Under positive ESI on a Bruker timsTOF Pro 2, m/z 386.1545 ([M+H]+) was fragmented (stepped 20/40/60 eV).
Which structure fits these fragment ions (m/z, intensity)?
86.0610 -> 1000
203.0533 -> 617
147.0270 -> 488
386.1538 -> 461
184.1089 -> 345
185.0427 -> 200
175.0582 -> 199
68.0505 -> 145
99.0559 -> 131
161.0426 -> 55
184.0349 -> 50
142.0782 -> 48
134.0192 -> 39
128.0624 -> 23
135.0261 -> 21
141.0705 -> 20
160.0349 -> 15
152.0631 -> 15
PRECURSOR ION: C20H24N3O3S+
FORMULA: C20H23N3O3S
RDBE: 11
SMILES: CCc1nnc(C2CC(O)CN2C(=O)CCCc2csc3ccccc23)o1
